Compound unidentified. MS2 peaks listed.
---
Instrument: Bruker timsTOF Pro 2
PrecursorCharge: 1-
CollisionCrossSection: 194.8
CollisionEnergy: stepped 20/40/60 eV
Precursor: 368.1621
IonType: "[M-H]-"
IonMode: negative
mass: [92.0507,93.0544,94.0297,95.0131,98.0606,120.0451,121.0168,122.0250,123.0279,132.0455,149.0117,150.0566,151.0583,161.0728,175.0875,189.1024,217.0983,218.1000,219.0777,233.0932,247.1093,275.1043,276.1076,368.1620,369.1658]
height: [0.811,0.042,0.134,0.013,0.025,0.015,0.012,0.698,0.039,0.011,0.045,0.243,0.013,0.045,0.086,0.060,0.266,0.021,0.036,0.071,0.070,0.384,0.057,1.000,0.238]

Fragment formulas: 275.1043 C14H15N2O4-, 122.0250 C6H4NO2-, 92.0507 C6H6N-. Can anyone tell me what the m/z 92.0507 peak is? C6H6N-. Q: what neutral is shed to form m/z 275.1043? C6H7N. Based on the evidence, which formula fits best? C20H23N3O4. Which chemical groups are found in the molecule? amide, tertiary amine, benzene ring. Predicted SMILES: N(CC)(CC(=O)Nc1ccccc1)CC(=O)Nc1ccc2c(c1)OCCO2.
